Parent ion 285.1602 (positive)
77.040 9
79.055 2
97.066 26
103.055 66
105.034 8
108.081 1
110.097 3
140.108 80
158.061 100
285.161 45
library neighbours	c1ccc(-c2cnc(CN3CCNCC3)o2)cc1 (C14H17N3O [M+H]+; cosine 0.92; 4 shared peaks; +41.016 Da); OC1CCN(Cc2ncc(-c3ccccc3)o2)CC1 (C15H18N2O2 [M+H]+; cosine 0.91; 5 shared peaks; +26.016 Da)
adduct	[M+H]+
neutral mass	284.1525
formula	C17H20N2O2
smiles	c1ccc(-c2cnc(CN3CCC4(CCOC4)C3)o2)cc1
instrument	Bruker timsTOF Pro 2
collision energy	stepped 20/40/60 eV
ccs	175.0
